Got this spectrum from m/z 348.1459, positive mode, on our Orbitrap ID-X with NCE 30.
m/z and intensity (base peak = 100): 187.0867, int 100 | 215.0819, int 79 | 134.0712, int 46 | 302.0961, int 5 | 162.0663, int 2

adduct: [M+H]+
formula: C19H17N5O2
rdbe: 14
smiles: CCC(C(=O)Nc1nc2ccccc2[nH]1)n1cnc2ccccc2c1=O
